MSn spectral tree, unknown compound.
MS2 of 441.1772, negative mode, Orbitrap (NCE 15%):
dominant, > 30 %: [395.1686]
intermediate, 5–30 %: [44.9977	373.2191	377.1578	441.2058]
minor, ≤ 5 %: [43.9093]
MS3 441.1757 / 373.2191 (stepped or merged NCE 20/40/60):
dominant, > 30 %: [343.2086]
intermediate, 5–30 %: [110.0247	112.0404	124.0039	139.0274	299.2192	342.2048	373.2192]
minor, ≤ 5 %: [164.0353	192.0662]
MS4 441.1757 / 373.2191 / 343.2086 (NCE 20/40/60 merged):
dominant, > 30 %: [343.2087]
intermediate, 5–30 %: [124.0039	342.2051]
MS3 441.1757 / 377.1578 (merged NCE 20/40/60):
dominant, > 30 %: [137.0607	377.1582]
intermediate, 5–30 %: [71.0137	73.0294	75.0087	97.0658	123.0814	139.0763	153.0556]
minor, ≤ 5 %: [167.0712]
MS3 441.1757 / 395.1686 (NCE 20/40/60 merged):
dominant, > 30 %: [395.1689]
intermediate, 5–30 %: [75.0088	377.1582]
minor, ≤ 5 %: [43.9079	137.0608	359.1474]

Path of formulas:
C21H29O10-, minus CH4O3 gives C20H25O7-
C21H29O10-, minus CH2O2 gives C20H27O8-
ADDUCT: [M+HCOO]-
FORMULA: C20H28O8
NP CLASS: Terpenoids; Triterpenoids
SMILES: CC1=CC(=O)C(O)C2(C)C1CC1OC(=O)C(O)C3(O)C(C)C(O)C(O)C2C13C
NAME: 14,15beta-dihydroxyklaineanone
